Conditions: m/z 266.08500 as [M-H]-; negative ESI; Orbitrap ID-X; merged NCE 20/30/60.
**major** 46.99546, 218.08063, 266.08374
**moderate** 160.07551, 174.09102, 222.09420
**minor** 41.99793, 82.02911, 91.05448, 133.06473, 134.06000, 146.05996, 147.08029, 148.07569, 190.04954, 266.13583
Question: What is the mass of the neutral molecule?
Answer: 267.0929
Question: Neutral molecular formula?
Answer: C13H17NO3S
Question: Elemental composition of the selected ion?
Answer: C13H16NO3S-
Question: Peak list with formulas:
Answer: 222.09420 C12H16NOS-, 218.08063 C12H12NO3-, 174.09102 C11H12NO-, 160.07551 C10H10NO-, 46.99546 CH3S-
Question: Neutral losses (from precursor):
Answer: CO2 (carbon dioxide) to 222.09420; CH4S (methanethiol) to 218.08063
Question: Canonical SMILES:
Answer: CSCCC(NC(=O)c1ccc(C)cc1)C(=O)O
